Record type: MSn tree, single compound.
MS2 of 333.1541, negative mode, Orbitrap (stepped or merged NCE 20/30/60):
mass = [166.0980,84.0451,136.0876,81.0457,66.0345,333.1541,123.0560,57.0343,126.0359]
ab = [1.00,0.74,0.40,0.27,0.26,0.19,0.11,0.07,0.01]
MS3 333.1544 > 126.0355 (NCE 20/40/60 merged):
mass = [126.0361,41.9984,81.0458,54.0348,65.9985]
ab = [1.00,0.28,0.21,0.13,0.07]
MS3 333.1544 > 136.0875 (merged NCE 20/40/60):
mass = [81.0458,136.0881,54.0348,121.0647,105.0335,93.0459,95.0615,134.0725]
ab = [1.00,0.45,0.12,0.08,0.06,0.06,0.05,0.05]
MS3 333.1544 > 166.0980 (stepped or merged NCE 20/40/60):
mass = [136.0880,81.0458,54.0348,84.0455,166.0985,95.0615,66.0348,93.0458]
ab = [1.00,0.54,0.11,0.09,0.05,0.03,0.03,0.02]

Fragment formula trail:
C14H20F3N4O2- -(C7H10F3NO2)-> C7H10N3-
C14H20F3N4O2- -(C6H8F3NO)-> C8H12N3O-
Adduct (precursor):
[M-H]-
Which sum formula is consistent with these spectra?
C14H21F3N4O2
Molecular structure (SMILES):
CC(C)C(NC(=O)N1CCOC(c2ccnn2C)C1)C(F)(F)F
State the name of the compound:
2-(1-methyl-1H-pyrazol-5-yl)-N-[(2S)-1,1,1-trifluoro-3-methylbutan-2-yl]morpholine-4-carboxamide
